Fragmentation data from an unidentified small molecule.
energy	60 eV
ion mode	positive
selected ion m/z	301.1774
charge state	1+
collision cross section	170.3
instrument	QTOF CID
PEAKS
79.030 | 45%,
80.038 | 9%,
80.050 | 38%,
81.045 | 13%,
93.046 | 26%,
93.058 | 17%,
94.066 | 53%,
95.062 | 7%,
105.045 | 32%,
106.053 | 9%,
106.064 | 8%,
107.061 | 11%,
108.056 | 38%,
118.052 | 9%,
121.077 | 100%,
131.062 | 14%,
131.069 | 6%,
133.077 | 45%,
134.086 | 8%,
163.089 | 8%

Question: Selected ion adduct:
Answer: [M+H]+
Question: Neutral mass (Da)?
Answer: 300.1699
Question: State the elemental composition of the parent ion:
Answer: C15H21N6O+
Question: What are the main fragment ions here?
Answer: 121.077 C7H9N2+, 94.066 C6H8N+, 79.030 C4H3N2+
Question: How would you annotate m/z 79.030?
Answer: C4H3N2+
Question: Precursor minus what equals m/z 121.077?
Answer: C8H12N4O
Question: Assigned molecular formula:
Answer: C15H20N6O
Question: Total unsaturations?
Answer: 9
Question: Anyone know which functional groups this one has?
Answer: lactam, aniline nitrogen, pyrazole
Question: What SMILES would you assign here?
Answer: CN1C(=O)CCC(CNc2cnccn2)C1c1cnn(C)c1
Question: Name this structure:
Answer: (5R,6S)-1-methyl-6-(1-methyl-1H-pyrazol-4-yl)-5-{[(pyrazin-2-yl)amino]methyl}piperidin-2-one
